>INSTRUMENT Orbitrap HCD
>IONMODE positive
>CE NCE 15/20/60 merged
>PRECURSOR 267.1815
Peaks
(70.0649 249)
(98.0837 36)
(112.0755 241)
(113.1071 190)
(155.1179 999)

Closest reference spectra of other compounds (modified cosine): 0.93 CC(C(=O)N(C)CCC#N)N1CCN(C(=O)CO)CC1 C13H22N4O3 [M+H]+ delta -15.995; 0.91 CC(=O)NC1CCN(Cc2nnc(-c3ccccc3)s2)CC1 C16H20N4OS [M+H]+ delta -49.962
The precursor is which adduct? [M+H]+
Elemental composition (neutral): C13H22N4O2
Precursor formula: C13H23N4O2+
Neutral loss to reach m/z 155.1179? C5H8N2O
How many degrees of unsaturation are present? 5
Enter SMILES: CC(=O)N1CCN(C(C)c2nc(C(C)C)no2)CC1
